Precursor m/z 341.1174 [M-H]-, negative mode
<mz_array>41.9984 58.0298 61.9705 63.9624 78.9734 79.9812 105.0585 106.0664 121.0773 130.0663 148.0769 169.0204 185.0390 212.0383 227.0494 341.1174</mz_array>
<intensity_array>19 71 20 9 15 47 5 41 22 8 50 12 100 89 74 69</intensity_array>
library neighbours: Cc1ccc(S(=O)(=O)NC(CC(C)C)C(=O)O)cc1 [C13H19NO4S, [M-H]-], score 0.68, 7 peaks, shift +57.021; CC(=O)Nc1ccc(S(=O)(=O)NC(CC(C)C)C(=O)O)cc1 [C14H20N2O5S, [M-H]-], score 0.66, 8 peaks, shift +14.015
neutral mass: 342.1249
formula: C15H22N2O5S
name: 2-(3-acetamido-4-methylbenzenesulfonamido)-4-methylpentanoic acid
smiles: CC(=O)Nc1cc(S(=O)(=O)NC(CC(C)C)C(=O)O)ccc1C
instrument: Orbitrap ID-X, MSn scans merged into one pseudo-MS2
collision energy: merged NCE 20/30/40/60
